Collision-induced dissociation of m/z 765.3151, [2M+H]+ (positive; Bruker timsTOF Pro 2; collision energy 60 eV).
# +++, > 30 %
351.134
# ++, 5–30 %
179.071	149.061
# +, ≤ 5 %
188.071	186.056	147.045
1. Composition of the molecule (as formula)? C21H22N2O5
2. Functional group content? ester, amide, lactam, methoxy, benzene ring
3. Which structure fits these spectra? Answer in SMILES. COC(=O)c1cc(CNC(=O)c2cccc(N3CCCC3=O)c2)ccc1OC
